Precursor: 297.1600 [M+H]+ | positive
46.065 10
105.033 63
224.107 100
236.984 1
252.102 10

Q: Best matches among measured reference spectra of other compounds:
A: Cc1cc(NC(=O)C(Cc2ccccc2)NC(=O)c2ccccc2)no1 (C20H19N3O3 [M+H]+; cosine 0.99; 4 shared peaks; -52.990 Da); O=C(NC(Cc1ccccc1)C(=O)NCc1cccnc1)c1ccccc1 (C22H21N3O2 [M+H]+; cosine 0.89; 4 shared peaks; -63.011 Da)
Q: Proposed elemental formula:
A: C18H20N2O2
Q: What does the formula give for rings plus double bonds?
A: 10
Q: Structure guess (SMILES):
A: N(C(=O)c1ccccc1)C(Cc1ccccc1)C(=O)NCC
Q: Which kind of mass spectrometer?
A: Orbitrap ID-X
Q: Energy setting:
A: NCE 20%
